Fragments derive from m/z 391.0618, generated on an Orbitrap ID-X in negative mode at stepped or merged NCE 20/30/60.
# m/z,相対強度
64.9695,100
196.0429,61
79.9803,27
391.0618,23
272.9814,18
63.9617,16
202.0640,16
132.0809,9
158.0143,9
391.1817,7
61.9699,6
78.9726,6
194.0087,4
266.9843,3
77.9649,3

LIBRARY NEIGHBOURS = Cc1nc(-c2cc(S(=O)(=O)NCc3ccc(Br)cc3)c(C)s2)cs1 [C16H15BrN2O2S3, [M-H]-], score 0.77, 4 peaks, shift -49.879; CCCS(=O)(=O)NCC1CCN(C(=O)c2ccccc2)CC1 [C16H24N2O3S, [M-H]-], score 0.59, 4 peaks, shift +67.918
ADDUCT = [M-H]-
FORMULA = C18H20N2O2S3
CLASS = Benzenoids > Benzene and substituted derivatives > Xylenes
SMILES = Cc1ccc(C)c(CNS(=O)(=O)c2cc(-c3csc(C)n3)sc2C)c1
NAME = N-[(2,5-dimethylphenyl)methyl]-2-methyl-5-(2-methyl-1,3-thiazol-4-yl)thiophene-3-sulfonamide
